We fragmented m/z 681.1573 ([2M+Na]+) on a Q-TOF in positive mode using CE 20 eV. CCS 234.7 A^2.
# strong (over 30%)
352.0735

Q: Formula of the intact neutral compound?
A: C16H15N3O3S
